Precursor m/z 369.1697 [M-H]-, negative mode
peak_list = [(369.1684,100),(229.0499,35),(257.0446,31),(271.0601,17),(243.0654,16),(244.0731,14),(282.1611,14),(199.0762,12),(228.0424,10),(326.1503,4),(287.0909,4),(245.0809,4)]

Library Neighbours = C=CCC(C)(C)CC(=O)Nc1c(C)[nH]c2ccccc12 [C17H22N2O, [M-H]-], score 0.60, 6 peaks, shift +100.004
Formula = C22H26O5
Groups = ketone; phenol; methoxy; benzene ring; prenyl
Smiles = COC1=C(C)C(=O)c2c(cc(O)c3c2OC(C)C3(C)CCC=C(C)C)C1=O
Name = Furaquinocin C
Instrument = Orbitrap ID-X
Collision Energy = NCE 20/45/60 merged
